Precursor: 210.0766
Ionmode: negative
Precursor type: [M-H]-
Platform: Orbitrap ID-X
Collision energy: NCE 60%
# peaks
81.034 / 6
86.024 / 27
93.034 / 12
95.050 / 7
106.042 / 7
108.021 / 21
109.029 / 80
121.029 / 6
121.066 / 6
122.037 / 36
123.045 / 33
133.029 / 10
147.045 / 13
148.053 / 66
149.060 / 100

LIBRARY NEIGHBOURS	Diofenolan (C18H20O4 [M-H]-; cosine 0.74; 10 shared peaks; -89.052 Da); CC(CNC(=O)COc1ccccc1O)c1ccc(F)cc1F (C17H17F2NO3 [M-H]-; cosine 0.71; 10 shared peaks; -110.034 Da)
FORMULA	C10H13NO4
PRECURSOR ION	C10H12NO4-
FRAGMENTS	149.060 C9H9O2-; 148.053 C9H8O2-; 109.029 C6H5O2-
CLASS	Phenylpropanoids and polyketides / Phenylpropanoic acids
GROUPS	carboxylic acid; phenol; primary amine; benzene ring
NAME	methyldopa
SMILES	CC(N)(Cc1ccc(O)c(O)c1)C(=O)O
